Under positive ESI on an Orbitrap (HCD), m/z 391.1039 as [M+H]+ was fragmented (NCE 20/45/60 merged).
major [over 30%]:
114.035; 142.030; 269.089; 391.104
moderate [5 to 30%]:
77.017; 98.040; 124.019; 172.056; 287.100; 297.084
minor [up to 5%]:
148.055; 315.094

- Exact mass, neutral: 390.0962
- Candidate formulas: C18H16F2N4O2S (+1.1 ppm), C12H24ClN2O8P (+1.9 ppm), C13H11F5N8O (-2.5 ppm), C16H23Cl2F3O3 (-2.6 ppm), C13H17ClF2N8S (+3.3 ppm); 91 CHNOPSFCl formulas within 5 ppm
- What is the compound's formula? C18H16F2N4O2S
- Which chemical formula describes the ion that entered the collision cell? C18H17F2N4O2S+
- Can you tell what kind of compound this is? Benzene and substituted derivatives / Anilides
- Structural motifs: amide; thioether; benzene ring; pyridine; aryl fluoride
- Connectivity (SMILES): NC1=NC2(c3cc(NC(=O)c4ccc(F)cn4)ccc3F)COCC2CS1
